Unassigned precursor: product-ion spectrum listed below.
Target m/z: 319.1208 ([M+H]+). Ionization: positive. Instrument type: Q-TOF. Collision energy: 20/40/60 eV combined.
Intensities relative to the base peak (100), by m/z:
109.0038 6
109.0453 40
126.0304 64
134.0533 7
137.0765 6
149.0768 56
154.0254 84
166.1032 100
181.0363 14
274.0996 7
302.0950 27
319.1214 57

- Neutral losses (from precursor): H3N (ammonia) to 302.0950; CH3NO (formamide (or NH3 + CO)) to 274.0996
- Anyone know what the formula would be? C15H15FN4O3
- What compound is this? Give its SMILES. CC1c2ccc(F)cc2CCN1C(=O)c1[nH]c(=O)[nH]c(=O)c1N
- What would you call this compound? 5-amino-6-(6-fluoro-1-methyl-1,2,3,4-tetrahydroisoquinoline-2-carbonyl)-1,2,3,4-tetrahydropyrimidine-2,4-dione
